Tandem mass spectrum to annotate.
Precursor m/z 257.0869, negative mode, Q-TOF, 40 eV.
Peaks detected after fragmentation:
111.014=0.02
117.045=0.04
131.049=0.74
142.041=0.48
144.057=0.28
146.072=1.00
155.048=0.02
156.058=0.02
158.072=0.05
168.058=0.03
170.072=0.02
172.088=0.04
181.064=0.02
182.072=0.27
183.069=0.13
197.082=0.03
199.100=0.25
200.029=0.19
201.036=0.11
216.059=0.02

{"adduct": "[M-H]-", "formula": "C13H14N4S", "groups": "aniline nitrogen, benzene ring, imidazole, thiazole", "smiles": "Cc1ncc(CN(C)c2nc3ccccc3[nH]2)s1", "name": "N-methyl-N-[(2-methyl-1,3-thiazol-5-yl)methyl]-1H-1,3-benzodiazol-2-amine"}
